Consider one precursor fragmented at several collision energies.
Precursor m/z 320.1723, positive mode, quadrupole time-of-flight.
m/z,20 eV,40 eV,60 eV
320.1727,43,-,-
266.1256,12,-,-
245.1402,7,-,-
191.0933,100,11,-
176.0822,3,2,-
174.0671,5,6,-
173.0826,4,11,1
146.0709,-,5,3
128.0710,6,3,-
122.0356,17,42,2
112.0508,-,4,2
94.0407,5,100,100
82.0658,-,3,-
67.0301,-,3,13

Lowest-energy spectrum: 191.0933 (C9H11N4O+) on top. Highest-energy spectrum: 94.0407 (C4H4N3+) on top.
{"adduct": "[M+H]+", "fragments": "266.1256 C11H16N5O3+, 191.0933 C9H11N4O+, 173.0826 C9H9N4+, 122.0356 C5H4N3O+, 94.0407 C4H4N3+", "formula": "C15H21N5O3", "smiles": "C(=O)(NC1CC(N(CC(=O)O)CC2CC2)C1)c1nccnc1N"}
